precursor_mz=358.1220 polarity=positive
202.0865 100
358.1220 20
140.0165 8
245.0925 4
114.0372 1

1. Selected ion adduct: [M+H]+
2. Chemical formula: C18H19N3O3S
3. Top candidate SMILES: COc1ccc(-c2nc(CCNC(=O)c3sc(C)nc3C)co2)cc1
4. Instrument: Orbitrap ID-X
5. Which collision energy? NCE 20
